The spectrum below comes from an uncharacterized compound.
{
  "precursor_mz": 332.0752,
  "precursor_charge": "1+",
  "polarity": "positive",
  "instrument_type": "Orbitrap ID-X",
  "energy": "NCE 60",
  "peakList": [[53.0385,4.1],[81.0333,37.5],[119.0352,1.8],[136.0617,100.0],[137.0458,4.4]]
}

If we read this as [M+H]+, the neutral should be 332.0752 - 1.0073 = 331.0679 Da.
5 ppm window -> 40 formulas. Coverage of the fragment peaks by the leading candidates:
C15H8F3N5O -0.5 ppm, 100%
C10H14N5O6P -0.7 ppm, 100%
C11H14ClN5O5 -1.3 ppm, 100%
C12H9F4N5O2 -4.0 ppm, 100%
C12H9N7O5 +4.3 ppm, 100%
Tie-break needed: C10H14N5O6P = C12H9N7O5 on fragment coverage. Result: C10H14N5O6P (-0.7 ppm, RDBE 7).
Explaining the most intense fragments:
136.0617 C5H6N5+, loss of C5H9O6P; protonated adenine
81.0333 C5H5O+, loss of C5H10N5O5P
53.0385 C4H5+, loss of C6H10N5O6P
Structural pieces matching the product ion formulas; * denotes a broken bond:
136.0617 *n1cnc2c(N)ncnc21
Identify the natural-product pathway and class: Carbohydrates / Nucleosides / Purine nucleos(t)ides
Which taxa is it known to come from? Homo sapiens, Escherichia coli
So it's Nc1ncnc2c1ncn2C1CC(O)C(COP(=O)(O)O)O1, which fits C10H14N5O6P.
